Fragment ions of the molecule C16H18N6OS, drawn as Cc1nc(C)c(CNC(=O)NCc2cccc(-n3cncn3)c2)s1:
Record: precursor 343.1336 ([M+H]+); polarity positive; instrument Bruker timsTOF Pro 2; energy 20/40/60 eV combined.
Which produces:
85.0107 15
114.0376 100
126.0376 89
128.0355 6
158.0715 7
169.0434 17
201.0776 43
343.1345 24
CCS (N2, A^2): 169.3
